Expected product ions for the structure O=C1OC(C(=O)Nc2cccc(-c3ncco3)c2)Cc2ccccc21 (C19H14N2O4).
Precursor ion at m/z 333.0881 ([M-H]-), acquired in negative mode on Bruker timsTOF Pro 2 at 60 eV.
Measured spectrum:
68.015 61 | 117.046 999 | 130.054 52 | 131.062 49 | 132.046 24 | 141.045 120 | 143.025 61 | 155.061 33 | 156.032 46 | 159.056 360 | 169.041 98 | 183.056 21
Ion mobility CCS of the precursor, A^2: 180.7
